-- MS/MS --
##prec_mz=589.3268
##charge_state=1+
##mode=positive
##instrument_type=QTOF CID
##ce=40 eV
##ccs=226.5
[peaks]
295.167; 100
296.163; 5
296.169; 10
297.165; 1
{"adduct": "[2M+H]+", "formula": "C16H18N6", "fragments": "295.167 C16H19N6+"}
